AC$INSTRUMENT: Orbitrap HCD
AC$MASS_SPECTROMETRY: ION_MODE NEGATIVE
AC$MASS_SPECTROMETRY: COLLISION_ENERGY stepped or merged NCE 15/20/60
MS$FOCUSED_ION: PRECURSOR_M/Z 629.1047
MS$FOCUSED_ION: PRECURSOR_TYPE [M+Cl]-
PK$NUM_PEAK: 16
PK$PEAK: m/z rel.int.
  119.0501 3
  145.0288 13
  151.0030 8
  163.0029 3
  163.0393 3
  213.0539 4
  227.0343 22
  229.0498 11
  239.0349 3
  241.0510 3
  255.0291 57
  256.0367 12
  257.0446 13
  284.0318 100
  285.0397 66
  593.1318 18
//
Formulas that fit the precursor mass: C33H24FN2O6P (-0.5 ppm), C19H31Cl2F6N4O4P (-1.9 ppm), C30H26O13 (-3.4 ppm), C36H26ClF2O2P (+4.4 ppm); 471 CHNOPSFCl formulas within 5 ppm
Anyone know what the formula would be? C30H26O13
What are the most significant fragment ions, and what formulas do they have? 285.0397 C15H9O6-; 284.0318 C15H8O6-; 255.0291 C14H7O5-; 227.0343 C13H7O4-; 145.0288 C9H5O2-
What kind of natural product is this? Shikimates and Phenylpropanoids; Flavonoids; Flavonols
What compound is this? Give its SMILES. O=C(C=Cc1ccc(O)cc1)OCC1OC(Oc2c(-c3ccc(O)cc3)oc3cc(O)cc(O)c3c2=O)C(O)C(O)C1O
Known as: Tiliroside
